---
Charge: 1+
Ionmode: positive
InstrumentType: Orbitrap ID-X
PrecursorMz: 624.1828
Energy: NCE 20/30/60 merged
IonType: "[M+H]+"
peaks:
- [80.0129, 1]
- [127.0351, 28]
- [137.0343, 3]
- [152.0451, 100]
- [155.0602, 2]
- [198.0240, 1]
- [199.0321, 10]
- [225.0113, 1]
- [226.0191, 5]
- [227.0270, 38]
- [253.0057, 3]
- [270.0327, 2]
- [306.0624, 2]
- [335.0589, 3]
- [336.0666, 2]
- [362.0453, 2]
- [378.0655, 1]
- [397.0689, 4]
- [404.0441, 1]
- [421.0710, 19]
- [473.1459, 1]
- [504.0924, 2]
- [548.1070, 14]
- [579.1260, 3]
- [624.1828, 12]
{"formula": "C29H27F2N7O5S", "rdbe": "19", "class": "Benzenoids > Benzene and substituted derivatives > N-phenylureas", "groups": "methoxy, tertiary amine, urea, benzene ring, thiophene, pyrimidine, aryl fluoride", "name": "Relugolix", "smiles": "CONC(=O)Nc1ccc(-c2sc3c(c2CN(C)C)c(=O)n(-c2ccc(OC)nn2)c(=O)n3Cc2c(F)cccc2F)cc1"}
